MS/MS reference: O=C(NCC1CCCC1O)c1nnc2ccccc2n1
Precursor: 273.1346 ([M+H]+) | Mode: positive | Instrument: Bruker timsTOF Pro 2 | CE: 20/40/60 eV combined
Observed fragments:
strong (>30%): 102.034 130.040 [C7H4N3+] 175.062 [C8H7N4O+] 187.062 [C9H7N4O+] 255.124 [C14H15N4O+]
medium (5-30%): 75.023 81.070 [C6H9+] 158.035 [C8H4N3O+]
Collision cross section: 161.7
